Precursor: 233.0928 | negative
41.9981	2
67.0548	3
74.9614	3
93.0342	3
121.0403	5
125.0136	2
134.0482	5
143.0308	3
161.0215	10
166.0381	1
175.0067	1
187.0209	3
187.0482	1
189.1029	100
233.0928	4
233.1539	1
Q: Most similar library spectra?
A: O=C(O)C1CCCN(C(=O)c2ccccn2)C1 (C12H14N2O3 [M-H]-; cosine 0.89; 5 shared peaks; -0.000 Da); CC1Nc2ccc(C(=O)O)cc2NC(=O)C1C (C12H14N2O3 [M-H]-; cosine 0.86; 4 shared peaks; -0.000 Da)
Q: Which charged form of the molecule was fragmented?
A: [M-H]-
Q: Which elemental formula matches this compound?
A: C12H14N2O3
Q: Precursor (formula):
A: C12H13N2O3-
Q: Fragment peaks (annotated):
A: 189.1029 C11H13N2O-, 134.0482 C7H6N2O-, 121.0403 C6H5N2O-, 67.0548 C5H7-
Q: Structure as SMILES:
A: O=C(O)C1CCCN(C(=O)c2ccncc2)C1
Q: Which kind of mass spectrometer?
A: Orbitrap ID-X
Q: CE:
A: NCE 30%
